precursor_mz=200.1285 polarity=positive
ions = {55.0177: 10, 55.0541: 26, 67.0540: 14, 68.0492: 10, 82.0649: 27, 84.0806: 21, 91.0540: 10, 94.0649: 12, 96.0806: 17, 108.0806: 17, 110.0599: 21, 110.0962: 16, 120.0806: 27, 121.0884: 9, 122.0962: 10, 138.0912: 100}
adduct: [M+H]+
formula: C10H17NO3
smiles: C1(CO)(COC)C(=O)C2CCN1CC2
instrument: Orbitrap ID-X
collision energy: NCE 60
